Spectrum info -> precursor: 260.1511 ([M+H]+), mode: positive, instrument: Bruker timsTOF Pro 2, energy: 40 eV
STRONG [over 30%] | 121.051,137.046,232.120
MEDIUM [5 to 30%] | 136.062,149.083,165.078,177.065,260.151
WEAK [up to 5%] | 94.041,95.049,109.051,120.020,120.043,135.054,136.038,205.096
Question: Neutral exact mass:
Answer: 259.1433
Question: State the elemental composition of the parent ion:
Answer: C13H18N5O+
Question: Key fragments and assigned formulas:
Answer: 232.120 C11H14N5O+, 205.096 C9H11N5O+, 177.065 C7H7N5O+, 136.062 C5H6N5+, 135.054 C7H7N2O+, 121.051 C5H5N4+, 120.043 C7H6NO+, 94.041 C4H4N3+
Question: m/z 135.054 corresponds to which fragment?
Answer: C7H7N2O+
Question: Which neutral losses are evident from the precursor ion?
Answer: C2H4 (ethylene) to 232.120
Question: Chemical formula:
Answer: C13H17N5O
Question: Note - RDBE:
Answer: 8
Question: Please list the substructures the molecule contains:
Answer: aniline nitrogen
Question: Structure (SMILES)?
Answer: CCNc1cnc(-c2noc(CC3(C)CC3)n2)cn1
Question: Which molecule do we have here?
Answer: N-ethyl-5-{5-[(1-methylcyclopropyl)methyl]-1,2,4-oxadiazol-3-yl}pyrazin-2-amine
